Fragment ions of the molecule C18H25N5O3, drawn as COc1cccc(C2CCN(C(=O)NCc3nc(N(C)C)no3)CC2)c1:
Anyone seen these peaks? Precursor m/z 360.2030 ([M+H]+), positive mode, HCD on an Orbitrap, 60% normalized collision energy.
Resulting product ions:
70.065; 114 / 71.060; 140 / 91.054; 190 / 105.069; 102 / 121.064; 999 / 133.064; 119 / 145.064; 105 / 146.072; 158 / 147.080; 226 / 160.088; 341 / 175.111; 280 / 190.122; 92
